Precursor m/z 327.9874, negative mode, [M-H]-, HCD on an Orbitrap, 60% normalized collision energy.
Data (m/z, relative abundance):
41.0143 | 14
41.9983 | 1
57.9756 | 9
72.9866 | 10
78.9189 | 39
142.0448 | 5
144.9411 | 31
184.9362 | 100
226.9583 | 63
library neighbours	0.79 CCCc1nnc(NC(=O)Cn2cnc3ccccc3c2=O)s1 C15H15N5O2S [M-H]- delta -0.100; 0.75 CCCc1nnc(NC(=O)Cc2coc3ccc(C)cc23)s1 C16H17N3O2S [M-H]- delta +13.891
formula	C10H12BrN5OS
diagnostic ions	78.9189 = bromide
rdbe	7
smiles	C(C(=O)Nc1nnc(C(C)C)s1)n1cc(Br)cn1
